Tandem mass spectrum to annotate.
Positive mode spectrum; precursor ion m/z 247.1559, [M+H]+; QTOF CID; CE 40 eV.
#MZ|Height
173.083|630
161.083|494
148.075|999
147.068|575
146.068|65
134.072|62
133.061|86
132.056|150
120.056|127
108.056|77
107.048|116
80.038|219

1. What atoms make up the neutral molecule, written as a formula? C13H18N4O
2. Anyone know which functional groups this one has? methoxy; aniline nitrogen; pyrazole
3. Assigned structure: C=CCN(CCOC)c1nccn2nc(C)cc12
